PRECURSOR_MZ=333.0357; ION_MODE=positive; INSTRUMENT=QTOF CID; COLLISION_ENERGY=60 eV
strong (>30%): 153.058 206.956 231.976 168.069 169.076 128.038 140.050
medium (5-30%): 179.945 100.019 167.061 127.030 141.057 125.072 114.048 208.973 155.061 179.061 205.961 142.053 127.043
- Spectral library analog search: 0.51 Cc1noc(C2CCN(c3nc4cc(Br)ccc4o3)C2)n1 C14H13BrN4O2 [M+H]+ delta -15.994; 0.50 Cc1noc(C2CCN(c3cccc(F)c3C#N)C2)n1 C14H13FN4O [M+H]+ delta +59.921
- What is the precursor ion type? [M+H]+
- What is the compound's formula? C14H13BrN4O
- Give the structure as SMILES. Cc1noc(C2CCN(c3cccc(Br)c3C#N)C2)n1
